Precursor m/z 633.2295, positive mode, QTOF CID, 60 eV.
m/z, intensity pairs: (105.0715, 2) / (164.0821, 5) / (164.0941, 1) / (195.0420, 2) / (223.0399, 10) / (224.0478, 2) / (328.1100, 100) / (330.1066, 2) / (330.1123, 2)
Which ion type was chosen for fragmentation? [2M+Na]+
Which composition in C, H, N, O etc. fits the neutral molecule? C15H19N3O2S
Putative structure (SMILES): O1CCCC1Cn1c(SCc2ccccc2C)n[nH]c1=O
